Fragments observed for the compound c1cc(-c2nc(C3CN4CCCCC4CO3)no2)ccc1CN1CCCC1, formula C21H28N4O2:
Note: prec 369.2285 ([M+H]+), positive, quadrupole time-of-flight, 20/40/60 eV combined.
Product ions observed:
(369.2295, 100) <C21H29N4O2+>,
(110.0971, 21) <C7H12N+>,
(140.1075, 19) <C8H14NO+>,
(118.0420, 16) <C6H4N3+>,
(230.1296, 13) <C13H16N3O+>,
(185.0718, 12) <C11H9N2O+>,
(106.0655, 12) <C7H8N+>,
(159.0562, 12) <C9H7N2O+>,
(90.0470, 8) <C7H6+>,
(165.1034, 8),
(139.0991, 5),
(131.0606, 5) <C8H7N2+>,
(188.1079, 5),
(112.1129, 4) <C7H14N+>,
(82.0661, 3) <C5H8N+>,
(138.0923, 2) <C8H12NO+>,
(89.0389, 2) <C7H5+>,
(144.0812, 2) <C10H10N+>,
(159.0927, 2) <C10H11N2+>
Collision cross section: 209.1
